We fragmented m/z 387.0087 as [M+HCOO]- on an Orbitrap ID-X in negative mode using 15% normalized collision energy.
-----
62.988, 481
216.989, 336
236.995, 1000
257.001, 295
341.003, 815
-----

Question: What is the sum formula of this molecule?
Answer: C8H5F11O2
Question: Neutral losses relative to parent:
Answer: CH2O2 (formic acid from the adduct) to 341.003
Question: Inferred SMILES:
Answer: C(CC(F)(F)C(F)(F)C(F)(F)C(F)(F)C(F)(F)F)C(=O)O
Question: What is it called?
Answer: 2H,2H,3H,3H-Perfluorooctanoic acid
